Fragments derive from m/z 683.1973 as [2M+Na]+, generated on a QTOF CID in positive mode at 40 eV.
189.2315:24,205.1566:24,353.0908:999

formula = C17H18N2O3S
